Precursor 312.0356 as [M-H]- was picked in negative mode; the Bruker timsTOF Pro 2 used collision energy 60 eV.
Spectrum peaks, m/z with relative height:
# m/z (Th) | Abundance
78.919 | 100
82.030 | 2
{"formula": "C12H16BrN3O2", "smiles": "C=CC(CO)NC(=O)c1nc(C(C)C)ncc1Br"}
